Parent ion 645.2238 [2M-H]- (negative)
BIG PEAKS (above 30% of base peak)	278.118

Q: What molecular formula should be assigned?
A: C19H17NO4
Q: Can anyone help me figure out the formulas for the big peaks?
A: 278.118 C18H16NO2-
Q: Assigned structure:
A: c12ccccc1C(C(=O)O)CN2C(=O)c1ccc2c(c1)CCOC2
Q: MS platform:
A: Bruker timsTOF Pro 2
Q: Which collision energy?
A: 40 eV
Q: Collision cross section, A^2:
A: 239.7
